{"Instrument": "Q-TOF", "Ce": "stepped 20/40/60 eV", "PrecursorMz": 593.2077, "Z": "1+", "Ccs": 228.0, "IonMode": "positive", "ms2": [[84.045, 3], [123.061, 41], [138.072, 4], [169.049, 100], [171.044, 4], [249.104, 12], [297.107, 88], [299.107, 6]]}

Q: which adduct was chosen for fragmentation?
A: [2M+H]+
Q: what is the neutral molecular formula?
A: C14H17FN2O2S
Q: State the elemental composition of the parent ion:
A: C28H35F2N4O4S2+
Q: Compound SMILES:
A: C1CC(=O)NC1C(=O)NCc1ccc(F)cc1CSC
